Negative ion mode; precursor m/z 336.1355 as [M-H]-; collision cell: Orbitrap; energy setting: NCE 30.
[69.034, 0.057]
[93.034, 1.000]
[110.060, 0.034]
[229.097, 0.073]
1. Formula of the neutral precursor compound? C19H19N3O3
2. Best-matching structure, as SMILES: Cc1noc(C)c1CC(=O)NCc1cccnc1Oc1ccccc1
3. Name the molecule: 2-(3,5-DIMETHYL-1,2-OXAZOL-4-YL)-N-[(2-PHENOXYPYRIDIN-3-YL)METHYL]ACETAMIDE
